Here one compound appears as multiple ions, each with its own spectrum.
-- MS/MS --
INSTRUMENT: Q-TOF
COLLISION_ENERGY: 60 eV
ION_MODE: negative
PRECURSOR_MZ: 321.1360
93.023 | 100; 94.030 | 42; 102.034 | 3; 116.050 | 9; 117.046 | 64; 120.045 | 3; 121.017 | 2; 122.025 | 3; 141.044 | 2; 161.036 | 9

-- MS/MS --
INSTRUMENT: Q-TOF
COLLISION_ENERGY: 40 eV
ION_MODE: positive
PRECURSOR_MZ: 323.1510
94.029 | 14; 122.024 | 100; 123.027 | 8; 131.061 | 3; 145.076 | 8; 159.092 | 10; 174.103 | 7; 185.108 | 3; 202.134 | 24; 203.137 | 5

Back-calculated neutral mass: 322.1433 from 321.1360 as [M-H]-; 322.1437 from 323.1510 as [M+H]+.
Formula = C18H18N4O2
Fragments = from the [M+H]+ precursor, 202.134 C12H16N3+; 159.092 C10H11N2+; 145.076 C9H9N2+; 122.024 C6H4NO2+; 94.029 C5H4NO+
Smiles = c1cccc(N2CCCN(C(=O)c3ccc(O)nc3)CC2)c1C#N
